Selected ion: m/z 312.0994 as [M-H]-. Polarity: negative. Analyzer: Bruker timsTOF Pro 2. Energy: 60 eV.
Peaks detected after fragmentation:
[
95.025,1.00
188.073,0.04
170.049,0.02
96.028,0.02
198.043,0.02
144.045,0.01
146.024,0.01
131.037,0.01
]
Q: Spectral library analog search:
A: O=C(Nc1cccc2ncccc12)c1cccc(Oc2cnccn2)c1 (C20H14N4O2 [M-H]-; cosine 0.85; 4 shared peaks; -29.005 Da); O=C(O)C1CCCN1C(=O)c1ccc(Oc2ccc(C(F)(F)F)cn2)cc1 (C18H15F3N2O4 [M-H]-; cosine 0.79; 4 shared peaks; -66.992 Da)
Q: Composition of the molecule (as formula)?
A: C16H15N3O4
Q: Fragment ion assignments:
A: 188.073 C11H10NO2-; 95.025 C4H3N2O-
Q: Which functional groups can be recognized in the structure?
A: carboxylic acid; amide; benzene ring; pyrrolidine
Q: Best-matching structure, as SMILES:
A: O=C(O)C1CCCN1C(=O)c1cccc(Oc2cnccn2)c1
